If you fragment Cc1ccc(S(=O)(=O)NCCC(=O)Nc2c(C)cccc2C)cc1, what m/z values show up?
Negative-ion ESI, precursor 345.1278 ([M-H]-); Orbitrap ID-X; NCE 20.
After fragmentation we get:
high [above 30% of base peak]: m/z 345.1262 [C18H21N2O3S-]
mid [5-30%]: m/z 170.0270 [C7H8NO2S-], 120.0811 [C8H10N-]
low [below 5%]: m/z 162.0913 [C10H12NO-], 41.0027 [C2HO-]
